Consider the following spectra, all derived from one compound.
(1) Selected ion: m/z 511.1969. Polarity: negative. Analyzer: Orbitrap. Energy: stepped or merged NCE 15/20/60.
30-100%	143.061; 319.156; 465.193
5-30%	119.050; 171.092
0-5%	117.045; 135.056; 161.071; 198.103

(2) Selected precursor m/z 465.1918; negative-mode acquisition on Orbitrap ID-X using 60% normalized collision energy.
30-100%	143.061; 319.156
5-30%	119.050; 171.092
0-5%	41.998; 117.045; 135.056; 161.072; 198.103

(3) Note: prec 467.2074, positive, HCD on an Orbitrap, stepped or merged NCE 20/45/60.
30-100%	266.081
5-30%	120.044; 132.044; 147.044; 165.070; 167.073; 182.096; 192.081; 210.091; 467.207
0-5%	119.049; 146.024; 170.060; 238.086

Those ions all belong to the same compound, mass 466.1987 from 511.1969 as [M+HCOO]-; 466.1991 from 465.1918 as [M-H]-; 466.2001 from 467.2074 as [M+H]+.
{"formula": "C28H26N4O3", "fragments": "from the [M+HCOO]- precursor, 465.193 C28H25N4O3-; 319.156 C19H19N4O-; 171.092 C11H11N2-; 143.061 C9H7N2-; 119.050 C8H7O-", "smiles": "O=C(Nc1cccc(C(=O)N2CCC(c3c[nH]c4ncccc34)CC2)c1)C1Cc2ccccc2O1"}
